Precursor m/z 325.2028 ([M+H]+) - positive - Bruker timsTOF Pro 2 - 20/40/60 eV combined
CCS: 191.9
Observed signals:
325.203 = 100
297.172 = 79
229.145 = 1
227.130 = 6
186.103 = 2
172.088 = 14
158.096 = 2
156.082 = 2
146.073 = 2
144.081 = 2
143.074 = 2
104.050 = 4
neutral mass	324.1950
precursor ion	C19H25N4O+
fragments	297.172 C17H21N4O+, 227.130 C13H15N4+, 172.088 C10H10N3+, 104.050 C7H6N+
neutral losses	C2H4 (ethylene) to 297.172
formula	C19H24N4O
rdbe	10
groups	amide, pyridine, piperidine, pyrazole
smiles	CC1(C(=O)N2CCC(c3cc(-c4ccncc4)[nH]n3)CC2)CCC1
